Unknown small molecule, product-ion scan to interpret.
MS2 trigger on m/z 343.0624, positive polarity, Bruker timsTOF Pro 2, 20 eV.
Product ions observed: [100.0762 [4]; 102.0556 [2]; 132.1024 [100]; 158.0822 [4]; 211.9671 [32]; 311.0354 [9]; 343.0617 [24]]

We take [M+H]+, so the intact neutral weighs 343.0624 - 1.0073 = 342.0551 Da.
How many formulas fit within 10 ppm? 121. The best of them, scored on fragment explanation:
C12H15N4O4PS -0.1 ppm, 100%
C13H15ClN4O3S -0.6 ppm, 100%
C10H13ClF2N4O5 +2.5 ppm, 100%
C15H16Cl2N2O3 +3.9 ppm, 100%
Tied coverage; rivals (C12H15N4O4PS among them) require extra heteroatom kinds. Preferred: C15H16Cl2N2O3, +3.9 ppm, RDBE 8.
Fragment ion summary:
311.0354 C14H13Cl2N2O2+, loss of methanol (CH4O)
211.9671 C9H4Cl2NO+, loss of C6H13NO2
158.0822 C7H12NO3+, loss of C8H5Cl2N
132.1024 C6H14NO2+, loss of C9H3Cl2NO
100.0762 C5H10NO+, loss of C10H7Cl2NO2; methylene-morpholinium
These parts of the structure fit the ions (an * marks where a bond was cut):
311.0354 *CC1CN(C(=O)c2[nH]c3ccc(Cl)cc3c2Cl)CCO1
211.9671 *C(=O)c1[nH]c2ccc(Cl)cc2c1Cl
158.0822 *C(=O)N1CCOC(COC)C1
132.1024 *N1CCOC(COC)C1
Hence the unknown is O=C(c1[nH]c2ccc(Cl)cc2c1Cl)N1CCOC(COC)C1, corresponding to C15H16Cl2N2O3.
Exact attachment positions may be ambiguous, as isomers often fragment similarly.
